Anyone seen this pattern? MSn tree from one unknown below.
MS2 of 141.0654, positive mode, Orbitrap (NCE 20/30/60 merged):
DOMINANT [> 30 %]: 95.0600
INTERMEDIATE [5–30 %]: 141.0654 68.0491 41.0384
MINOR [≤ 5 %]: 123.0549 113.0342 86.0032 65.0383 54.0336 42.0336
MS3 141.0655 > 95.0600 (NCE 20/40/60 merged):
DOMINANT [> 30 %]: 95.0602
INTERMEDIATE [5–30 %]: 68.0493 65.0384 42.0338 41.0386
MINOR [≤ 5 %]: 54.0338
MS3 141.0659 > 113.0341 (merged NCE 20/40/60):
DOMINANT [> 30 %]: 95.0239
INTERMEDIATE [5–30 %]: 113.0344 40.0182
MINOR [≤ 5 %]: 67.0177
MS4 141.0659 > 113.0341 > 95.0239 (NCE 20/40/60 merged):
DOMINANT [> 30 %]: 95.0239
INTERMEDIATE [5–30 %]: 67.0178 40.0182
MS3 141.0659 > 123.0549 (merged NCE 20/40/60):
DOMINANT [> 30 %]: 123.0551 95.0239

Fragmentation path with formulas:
C6H9N2O2+ -(CH2O2)-> C5H7N2+
C6H9N2O2+ -(C2H4)-> C4H5N2O2+ -(H2O)-> C4H3N2O+
C6H9N2O2+ -(H2O)-> C6H7N2O+
1. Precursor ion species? [M+H]+
2. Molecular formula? C6H8N2O2
3. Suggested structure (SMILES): c1c(C)cnn1CC(=O)O
